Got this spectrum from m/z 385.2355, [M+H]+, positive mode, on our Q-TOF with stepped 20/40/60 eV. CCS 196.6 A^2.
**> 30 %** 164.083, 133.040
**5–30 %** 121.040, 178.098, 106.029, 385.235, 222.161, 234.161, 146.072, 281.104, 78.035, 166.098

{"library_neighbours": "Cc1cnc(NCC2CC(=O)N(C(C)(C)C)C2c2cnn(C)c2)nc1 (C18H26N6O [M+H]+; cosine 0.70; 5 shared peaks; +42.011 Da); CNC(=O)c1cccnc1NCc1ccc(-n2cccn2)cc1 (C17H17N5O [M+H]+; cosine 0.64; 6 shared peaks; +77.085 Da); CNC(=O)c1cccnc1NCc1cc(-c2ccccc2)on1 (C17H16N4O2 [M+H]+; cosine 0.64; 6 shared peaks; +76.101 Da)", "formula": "C20H28N6O2", "fragments": "178.098 C9H12N3O+, 164.083 C8H10N3O+, 133.040 C7H5N2O+, 121.040 C6H5N2O+, 106.029 C6H4NO+", "smiles": "n1cccc(C(=O)NC)c1NCC1CC(=O)N(C(C)(C)C)C1c1cnn(C)c1"}
